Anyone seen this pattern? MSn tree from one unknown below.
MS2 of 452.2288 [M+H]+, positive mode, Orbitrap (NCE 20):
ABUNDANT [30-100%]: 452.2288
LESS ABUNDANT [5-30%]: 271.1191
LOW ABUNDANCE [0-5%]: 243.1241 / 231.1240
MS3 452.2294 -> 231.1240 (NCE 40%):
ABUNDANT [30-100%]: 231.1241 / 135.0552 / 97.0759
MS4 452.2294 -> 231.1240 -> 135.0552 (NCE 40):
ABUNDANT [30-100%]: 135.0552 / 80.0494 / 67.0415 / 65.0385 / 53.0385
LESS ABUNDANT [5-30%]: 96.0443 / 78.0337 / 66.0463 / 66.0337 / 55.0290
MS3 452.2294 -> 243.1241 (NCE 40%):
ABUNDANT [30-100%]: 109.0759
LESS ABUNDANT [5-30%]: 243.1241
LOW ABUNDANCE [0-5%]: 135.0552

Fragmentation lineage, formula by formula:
C24H30N5O4+ -(C12H15NO3)-> C12H15N4O+ -(C5H8N2)-> C7H7N2O+
C24H30N5O4+ -(C11H15NO3)-> C13H15N4O+
formula	C24H29N5O4
smiles	COc1ccc(CCNC(=O)Cn2c(-n3nc(C)cc3C)nc3c(c2=O)CCC3)cc1OC
